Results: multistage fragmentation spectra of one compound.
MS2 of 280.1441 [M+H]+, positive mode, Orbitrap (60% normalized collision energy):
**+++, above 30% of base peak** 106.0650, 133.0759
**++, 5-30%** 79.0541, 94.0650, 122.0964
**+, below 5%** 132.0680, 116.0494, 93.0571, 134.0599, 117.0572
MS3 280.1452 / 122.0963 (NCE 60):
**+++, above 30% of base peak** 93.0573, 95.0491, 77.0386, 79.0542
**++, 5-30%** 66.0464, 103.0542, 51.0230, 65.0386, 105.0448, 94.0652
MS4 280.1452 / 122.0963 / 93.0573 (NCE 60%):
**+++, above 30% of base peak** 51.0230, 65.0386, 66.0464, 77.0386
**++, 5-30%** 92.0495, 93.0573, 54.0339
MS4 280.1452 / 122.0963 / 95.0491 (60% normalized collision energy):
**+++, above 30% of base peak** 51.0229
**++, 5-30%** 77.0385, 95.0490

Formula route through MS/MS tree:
C17H18N3O+, minus C9H6N2O gives C8H12N+, minus C2H5 gives C6H7N+
What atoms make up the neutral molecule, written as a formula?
C17H17N3O
Propose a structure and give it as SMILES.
CCc1ccc(NC(=O)Nc2c[nH]c3ccccc23)cc1
